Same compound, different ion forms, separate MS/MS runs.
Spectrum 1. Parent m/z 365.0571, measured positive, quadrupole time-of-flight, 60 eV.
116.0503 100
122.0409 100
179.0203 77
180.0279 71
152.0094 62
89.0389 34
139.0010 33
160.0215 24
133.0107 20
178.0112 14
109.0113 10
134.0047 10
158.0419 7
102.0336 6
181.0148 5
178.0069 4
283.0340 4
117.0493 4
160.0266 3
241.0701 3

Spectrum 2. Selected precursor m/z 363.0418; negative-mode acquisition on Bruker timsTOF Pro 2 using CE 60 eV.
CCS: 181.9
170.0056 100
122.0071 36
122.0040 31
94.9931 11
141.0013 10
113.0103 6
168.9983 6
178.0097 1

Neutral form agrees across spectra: 364.0498 from 365.0571 as [M+H]+, 364.0491 from 363.0418 as [M-H]-.
- So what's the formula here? C17H11F3N2O2S
- Product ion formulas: from the [M+H]+ precursor, 180.0279 C9H7FNS+, 179.0203 C9H6FNS+, 160.0215 C9H6NS+
- Output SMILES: Fc1cc(NC(=O)c2cnc(-c3ccccc3F)s2)cc(F)c1OC
- Record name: N-(3,5-difluoro-4-methoxyphenyl)-2-(2-fluorophenyl)-1,3-thiazole-5-carboxamide
